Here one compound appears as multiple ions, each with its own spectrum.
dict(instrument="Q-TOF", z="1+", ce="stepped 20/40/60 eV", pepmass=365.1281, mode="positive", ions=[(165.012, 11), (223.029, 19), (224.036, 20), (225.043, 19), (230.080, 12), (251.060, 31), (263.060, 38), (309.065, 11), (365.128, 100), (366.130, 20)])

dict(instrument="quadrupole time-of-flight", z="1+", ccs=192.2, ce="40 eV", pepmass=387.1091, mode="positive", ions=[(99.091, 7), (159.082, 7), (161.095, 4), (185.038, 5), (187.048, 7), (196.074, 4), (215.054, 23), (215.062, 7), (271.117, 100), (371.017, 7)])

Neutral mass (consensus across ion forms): 364.1208 from 365.1281 as [M+H]+, 364.1199 from 387.1091 as [M+Na]+
1. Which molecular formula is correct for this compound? C16H20N4O4S
2. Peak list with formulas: from the [M+H]+ precursor, 309.065 C12H13N4O4S+; 263.060 C11H11N4O2S+; 251.060 C10H11N4O2S+; 225.043 C8H9N4O2S+
3. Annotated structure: c1(=O)c2c(SC3CCOC3=O)nc(C)nc2n(CC(C)C)c(=O)n1C
